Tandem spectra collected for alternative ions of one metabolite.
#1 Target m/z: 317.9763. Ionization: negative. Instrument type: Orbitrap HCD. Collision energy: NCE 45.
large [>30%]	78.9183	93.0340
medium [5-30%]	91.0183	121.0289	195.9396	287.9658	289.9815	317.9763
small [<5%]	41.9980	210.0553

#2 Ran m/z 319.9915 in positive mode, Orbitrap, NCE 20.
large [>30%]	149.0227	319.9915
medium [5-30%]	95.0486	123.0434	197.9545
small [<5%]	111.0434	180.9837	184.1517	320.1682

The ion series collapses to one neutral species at 318.9836 from 317.9763 as [M-H]-; 318.9842 from 319.9915 as [M+H]+.
Formula	C14H10BrNO3
Fragments	from the [M-H]- precursor, 289.9815 C13H9BrNO2-; 121.0289 C7H5O2-; 93.0340 C6H5O-; 91.0183 C6H3O-; 78.9183 Br-
Smiles	O=C(Nc1cccc(Br)c1)c1ccc2c(c1)OCO2
